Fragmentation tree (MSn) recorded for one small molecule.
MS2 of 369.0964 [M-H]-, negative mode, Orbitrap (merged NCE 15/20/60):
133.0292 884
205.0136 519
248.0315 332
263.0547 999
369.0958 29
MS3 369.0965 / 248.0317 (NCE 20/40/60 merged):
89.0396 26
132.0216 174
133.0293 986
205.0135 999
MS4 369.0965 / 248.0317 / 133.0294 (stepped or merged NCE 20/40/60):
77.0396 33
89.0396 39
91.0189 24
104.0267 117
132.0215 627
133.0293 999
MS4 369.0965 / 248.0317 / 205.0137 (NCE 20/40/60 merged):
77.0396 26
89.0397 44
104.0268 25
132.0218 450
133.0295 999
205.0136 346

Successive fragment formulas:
C20H17O7-, minus C8H9O gives C12H8O6-, minus C4H3O4 gives C8H5O2-
C20H17O7-, minus C8H9O gives C12H8O6-, minus C2H3O gives C10H5O5-
formula	C20H18O7
smiles	COC(=O)C1(Cc2ccc(O)cc2)OC(=O)C(OC)=C1c1ccc(O)cc1
name	2-O-methylbutyrolactone II
